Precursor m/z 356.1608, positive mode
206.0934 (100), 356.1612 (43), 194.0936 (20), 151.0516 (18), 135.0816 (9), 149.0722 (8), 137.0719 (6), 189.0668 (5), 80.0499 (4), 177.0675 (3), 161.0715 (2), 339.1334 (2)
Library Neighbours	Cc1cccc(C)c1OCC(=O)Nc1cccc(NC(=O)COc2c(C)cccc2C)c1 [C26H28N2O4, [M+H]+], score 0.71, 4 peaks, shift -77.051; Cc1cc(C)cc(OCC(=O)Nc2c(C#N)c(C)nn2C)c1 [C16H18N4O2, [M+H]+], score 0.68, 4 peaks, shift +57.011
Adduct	[M+H]+
Formula	C19H21N3O4
Fragments	206.0934 C10H12N3O2+, 194.0936 C9H12N3O2+, 151.0516 C7H7N2O2+, 149.0722 C8H9N2O+, 135.0816 C9H11O+
Smiles	Cc1ccc(OCC(=O)N2CC3CC2C3c2ocnc2C(N)=O)cc1C
Instrument	Bruker timsTOF Pro 2
Collision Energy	20 eV
Ccs	183.1
